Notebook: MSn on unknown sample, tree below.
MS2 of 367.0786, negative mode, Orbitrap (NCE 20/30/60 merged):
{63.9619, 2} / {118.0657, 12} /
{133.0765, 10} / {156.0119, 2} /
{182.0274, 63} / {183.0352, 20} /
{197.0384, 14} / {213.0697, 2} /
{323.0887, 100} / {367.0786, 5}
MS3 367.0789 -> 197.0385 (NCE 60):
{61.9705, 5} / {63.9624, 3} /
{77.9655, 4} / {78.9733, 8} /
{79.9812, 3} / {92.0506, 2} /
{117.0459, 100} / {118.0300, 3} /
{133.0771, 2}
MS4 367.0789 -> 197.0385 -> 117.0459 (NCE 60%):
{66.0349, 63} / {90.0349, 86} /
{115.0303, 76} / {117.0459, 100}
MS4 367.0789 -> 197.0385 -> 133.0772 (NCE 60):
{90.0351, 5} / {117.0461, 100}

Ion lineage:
C16H19N2O4S2- -(C8H10O2S)-> C8H9N2O2S-
1. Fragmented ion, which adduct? [M-H]-
2. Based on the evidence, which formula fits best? C16H20N2O4S2
3. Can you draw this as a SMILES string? Cc1sc(C(=O)O)cc1CN(C)C(C)c1ccc(S(N)(=O)=O)cc1
